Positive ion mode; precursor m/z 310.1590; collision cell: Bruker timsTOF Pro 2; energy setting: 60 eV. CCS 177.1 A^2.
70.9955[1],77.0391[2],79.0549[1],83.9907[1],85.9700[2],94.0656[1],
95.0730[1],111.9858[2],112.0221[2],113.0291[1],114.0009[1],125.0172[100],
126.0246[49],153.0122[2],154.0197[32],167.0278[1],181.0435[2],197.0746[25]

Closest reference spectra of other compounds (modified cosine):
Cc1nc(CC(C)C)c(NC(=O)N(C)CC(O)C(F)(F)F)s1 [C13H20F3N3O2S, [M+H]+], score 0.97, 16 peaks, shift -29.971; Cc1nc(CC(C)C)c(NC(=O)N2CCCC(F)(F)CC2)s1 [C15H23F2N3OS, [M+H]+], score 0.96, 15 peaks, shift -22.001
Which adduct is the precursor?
[M+H]+
Empirical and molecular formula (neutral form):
C15H23N3O2S
Formula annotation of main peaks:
197.0746 C9H13N2OS+, 154.0197 C6H6N2OS+, 126.0246 C5H6N2S+, 125.0172 C5H5N2S+
Does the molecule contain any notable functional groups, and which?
urea, morpholine, pyrrolidine, thiazole
Tentative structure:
Cc1nc(CC(C)C)c(NC(=O)N2C3CCC2COC3)s1
